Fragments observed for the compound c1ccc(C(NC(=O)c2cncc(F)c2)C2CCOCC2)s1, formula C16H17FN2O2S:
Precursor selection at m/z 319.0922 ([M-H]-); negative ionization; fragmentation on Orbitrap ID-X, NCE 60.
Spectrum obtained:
dominant, 30-100%: 82.9955 [C4H3S-]	96.0249 [C5H3FN-] | intermediate, 5-30%: 41.9980 [CNO-]	50.0031	76.0187 [C5H2N-]	118.0294 | minor, 0-5%: 110.0608 [C6H8NO-]
